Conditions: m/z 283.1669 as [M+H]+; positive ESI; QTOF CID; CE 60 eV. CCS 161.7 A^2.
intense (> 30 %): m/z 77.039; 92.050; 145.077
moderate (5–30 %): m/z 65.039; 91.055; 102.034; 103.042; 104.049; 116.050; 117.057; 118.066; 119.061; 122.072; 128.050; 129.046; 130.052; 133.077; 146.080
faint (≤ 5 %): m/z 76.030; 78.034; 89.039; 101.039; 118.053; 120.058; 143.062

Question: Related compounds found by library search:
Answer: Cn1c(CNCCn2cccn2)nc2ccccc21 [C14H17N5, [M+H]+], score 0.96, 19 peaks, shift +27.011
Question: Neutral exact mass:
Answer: 282.1593
Question: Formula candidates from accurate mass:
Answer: C12H27O5P (0.0 ppm), C15H18N6 (+1.2 ppm), C14H28ClFS (+4.2 ppm), C12H24F2N2OS (+6.7 ppm), C8H23N6O3P (+9.6 ppm); 19 CHNOPSFCl formulas within 10 ppm
Question: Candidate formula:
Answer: C15H18N6
Question: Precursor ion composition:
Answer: C15H19N6+
Question: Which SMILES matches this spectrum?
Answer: n1cnn2c1CCC(NCc1nc3ccccc3n1C)C2
Question: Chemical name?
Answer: N-[(1-methyl-1H-1,3-benzodiazol-2-yl)methyl]-5H,6H,7H,8H-[1,2,4]triazolo[1,5-a]pyridin-6-amine
